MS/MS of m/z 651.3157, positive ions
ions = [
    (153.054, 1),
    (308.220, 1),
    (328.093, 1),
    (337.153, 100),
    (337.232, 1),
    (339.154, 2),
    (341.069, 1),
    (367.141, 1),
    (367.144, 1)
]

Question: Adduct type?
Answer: [2M+Na]+
Question: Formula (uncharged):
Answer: C18H22N2O3
Question: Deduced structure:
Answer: O=C(CCc1cc(OC)no1)N1CCC(Cc2ccccc2)C1
Question: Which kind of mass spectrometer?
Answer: Bruker timsTOF Pro 2
Question: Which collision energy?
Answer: stepped 20/40/60 eV
Question: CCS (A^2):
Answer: 251.8
